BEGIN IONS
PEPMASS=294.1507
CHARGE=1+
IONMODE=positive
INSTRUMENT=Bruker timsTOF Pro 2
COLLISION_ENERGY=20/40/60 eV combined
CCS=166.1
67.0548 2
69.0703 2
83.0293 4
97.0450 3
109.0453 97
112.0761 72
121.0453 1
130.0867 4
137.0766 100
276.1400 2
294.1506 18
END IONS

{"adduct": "[M+H]+", "formula": "C16H20FNO3", "smiles": "CC(C)(C(=O)NC1CCC(C(=O)O)C1)c1cccc(F)c1"}
